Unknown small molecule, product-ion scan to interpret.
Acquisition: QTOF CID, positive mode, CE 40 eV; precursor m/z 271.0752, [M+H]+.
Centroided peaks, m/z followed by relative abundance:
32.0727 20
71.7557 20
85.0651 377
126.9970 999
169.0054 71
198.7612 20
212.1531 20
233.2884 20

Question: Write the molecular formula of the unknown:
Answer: C11H14N2O4S
Question: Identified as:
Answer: 3-methoxycyclobutyl 2-acetamido-1,3-thiazole-4-carboxylate
Question: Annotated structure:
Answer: c1sc(NC(C)=O)nc1C(=O)OC1CC(OC)C1
